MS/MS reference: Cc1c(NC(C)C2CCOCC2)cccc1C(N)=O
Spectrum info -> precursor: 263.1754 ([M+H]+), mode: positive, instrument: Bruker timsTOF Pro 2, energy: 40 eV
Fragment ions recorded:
67.055 (I=5)
69.071 (I=4)
71.050 (I=2)
83.086 (I=3)
91.055 (I=11)
93.059 (I=42)
95.086 (I=14)
106.066 (I=5)
108.081 (I=100)
113.097 (I=4)
134.061 (I=6)
151.087 (I=8)
